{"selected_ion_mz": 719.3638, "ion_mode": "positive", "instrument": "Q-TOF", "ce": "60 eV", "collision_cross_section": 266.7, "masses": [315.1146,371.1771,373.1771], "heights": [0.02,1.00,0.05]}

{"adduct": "[2M+Na]+", "formula": "C19H28N2O2S", "precursor_ion": "C38H56N4NaO4S2+"}
